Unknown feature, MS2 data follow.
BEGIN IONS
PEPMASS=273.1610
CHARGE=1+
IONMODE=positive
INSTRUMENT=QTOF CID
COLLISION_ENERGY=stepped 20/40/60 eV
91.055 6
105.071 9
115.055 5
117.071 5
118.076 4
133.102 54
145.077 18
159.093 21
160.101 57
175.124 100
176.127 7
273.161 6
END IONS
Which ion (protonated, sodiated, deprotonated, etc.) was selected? [M+H]+. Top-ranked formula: C16H20N2O2. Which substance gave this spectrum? 5-[(2S)-oxolan-2-yl]-3-[(2,4,6-trimethylphenyl)methyl]-1,2,4-oxadiazole. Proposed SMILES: Cc1cc(C)c(Cc2noc(C3CCCO3)n2)c(C)c1.
